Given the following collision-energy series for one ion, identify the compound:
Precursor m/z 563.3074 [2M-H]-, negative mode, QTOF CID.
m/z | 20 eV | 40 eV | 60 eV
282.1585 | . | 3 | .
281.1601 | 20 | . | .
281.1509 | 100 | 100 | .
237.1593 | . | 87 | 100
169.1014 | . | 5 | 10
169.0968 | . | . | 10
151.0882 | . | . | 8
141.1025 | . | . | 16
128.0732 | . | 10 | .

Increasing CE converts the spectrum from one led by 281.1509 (C14H21N2O4-) to one led by 237.1593 (C13H21N2O2-).
{"fragments": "281.1509 C14H21N2O4-, 237.1593 C13H21N2O2-, 169.0968 C8H13N2O2-, 141.1025 C7H13N2O-, 128.0732 C6H10NO2-", "formula": "C14H22N2O4", "smiles": "O=C(O)CC1CCCN1C(=O)CN1CCCCCC1=O", "name": "2-{1-[2-(2-oxoazepan-1-yl)acetyl]pyrrolidin-2-yl}acetic acid"}
